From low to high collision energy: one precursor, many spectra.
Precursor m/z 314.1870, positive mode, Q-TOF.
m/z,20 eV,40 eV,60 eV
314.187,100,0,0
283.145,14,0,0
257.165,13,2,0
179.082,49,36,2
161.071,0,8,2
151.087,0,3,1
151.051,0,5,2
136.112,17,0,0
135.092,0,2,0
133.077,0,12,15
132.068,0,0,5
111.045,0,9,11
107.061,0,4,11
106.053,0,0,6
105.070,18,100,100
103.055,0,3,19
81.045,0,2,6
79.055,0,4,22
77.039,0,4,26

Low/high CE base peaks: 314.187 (C18H24N3O2+) / 105.070 (C8H9+).
1. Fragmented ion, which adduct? [M+H]+
2. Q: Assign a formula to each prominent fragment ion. 283.145 C17H19N2O2+, 179.082 C9H11N2O2+, 136.112 C9H14N+, 133.077 C8H9N2+, 111.045 C6H7O2+, 107.061 C6H7N2+, 105.070 C8H9+, 103.055 C8H7+
3. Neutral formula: C18H23N3O2
4. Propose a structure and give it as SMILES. Cc1ccccc1CN(C)C(=O)C1CCCOC1c1ncc[nH]1
